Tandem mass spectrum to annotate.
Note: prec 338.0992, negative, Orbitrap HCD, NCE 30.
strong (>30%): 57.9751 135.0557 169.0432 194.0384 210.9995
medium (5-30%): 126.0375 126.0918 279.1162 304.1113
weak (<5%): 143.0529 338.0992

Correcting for [M-H]-, the parent compound comes out at 338.0992 + 1.0073 = 339.1065 Da.
36 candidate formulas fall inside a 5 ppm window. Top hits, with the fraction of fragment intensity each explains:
C10H22ClN7S2 -0.6 ppm, 97%
C13H23FNO4PS -1.4 ppm, 90%
C14H23ClFNO3S -1.9 ppm, 90%
C15H21N3O2S2 -3.1 ppm, 100%
Best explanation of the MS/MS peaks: C15H21N3O2S2 (-3.1 ppm, RDBE 7).
Fragment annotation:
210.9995 C8H7N2OS2-, loss of C7H13NO
169.0432 C7H9N2OS-, loss of C8H11NOS
126.0918 C7H12NO-, loss of C8H8N2OS2
126.0375 C6H8NS-, loss of C9H12N2O2S
57.9751 CNS-, loss of C14H20N2O2S
Suggested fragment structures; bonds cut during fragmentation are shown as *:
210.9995 *C(=S)Nc1sc(C)c(C)c1C(N)=O
169.0432 *Nc1sc(C)c(C)c1C(N)=O
126.0918 *NC(=O)C1CCCCC1
126.0375 *Nc1sc(C)c(C)c1*
With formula C15H21N3O2S2, the structure that explains the spectrum is C1CCCC(C(=O)NC(=S)Nc2sc(C)c(C)c2C(N)=O)C1.
